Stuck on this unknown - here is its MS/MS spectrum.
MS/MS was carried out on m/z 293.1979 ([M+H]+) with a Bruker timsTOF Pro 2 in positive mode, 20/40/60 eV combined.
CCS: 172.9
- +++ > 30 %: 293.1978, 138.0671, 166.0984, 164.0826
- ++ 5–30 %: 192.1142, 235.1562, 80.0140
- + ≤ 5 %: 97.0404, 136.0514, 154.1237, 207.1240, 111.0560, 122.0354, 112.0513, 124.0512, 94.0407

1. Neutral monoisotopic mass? 292.1899
2. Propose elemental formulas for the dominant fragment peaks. 235.1562 C12H19N4O+; 192.1142 C10H14N3O+; 166.0984 C8H12N3O+; 164.0826 C8H10N3O+; 138.0671 C6H8N3O+; 136.0514 C6H6N3O+; 97.0404 C4H5N2O+; 80.0140 C4H2NO+
3. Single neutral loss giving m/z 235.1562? C3H6O
4. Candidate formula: C15H24N4O2
5. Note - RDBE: 6
6. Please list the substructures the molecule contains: tertiary amine; aniline nitrogen; piperazine
7. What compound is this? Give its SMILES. n1nc(OCC)ccc1N1CCN(CCOC2CC2)CC1
8. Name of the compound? 3-[4-(2-cyclopropoxyethyl)piperazin-1-yl]-6-ethoxypyridazine
